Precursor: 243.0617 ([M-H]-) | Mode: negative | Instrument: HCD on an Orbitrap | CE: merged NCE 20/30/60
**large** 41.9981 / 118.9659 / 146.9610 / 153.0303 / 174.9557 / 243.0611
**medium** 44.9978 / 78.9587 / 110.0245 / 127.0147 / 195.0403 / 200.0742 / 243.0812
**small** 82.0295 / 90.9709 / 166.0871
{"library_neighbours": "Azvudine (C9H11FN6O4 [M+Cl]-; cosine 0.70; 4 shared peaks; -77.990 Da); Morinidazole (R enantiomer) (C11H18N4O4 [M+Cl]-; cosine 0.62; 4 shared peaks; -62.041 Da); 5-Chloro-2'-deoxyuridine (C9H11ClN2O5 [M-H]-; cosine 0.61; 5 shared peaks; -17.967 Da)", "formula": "C9H12N2O6", "precursor_ion": "C9H11N2O6-", "fragments": "195.0403 C8H7N2O4-, 153.0303 C6H5N2O3-, 127.0147 C4H3N2O3-, 41.9981 CNO-", "smiles": "O=c1[nH]c(=O)n(C2CC(O)C(CO)O2)cc1O", "name": "5-Hydroxy-2'-deoxyuridine"}
